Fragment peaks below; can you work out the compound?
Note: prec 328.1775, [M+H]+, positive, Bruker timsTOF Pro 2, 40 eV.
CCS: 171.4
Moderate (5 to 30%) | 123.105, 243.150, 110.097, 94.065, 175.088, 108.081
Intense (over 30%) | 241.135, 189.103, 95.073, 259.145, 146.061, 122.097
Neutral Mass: 327.1695
Precursor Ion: C17H22N5O2+
Fragments: 259.145 C15H19N2O2+, 241.135 C15H17N2O+, 189.103 C11H13N2O+, 146.061 C9H8NO+, 95.073 C6H9N+
Formula: C17H21N5O2
Rdbe: 10
Groups: alcohol; tertiary amine; nitrile; benzene ring; piperidine
Smiles: N#Cc1cccc(OCCN2CCCC(O)(Cn3ccnn3)C2)c1
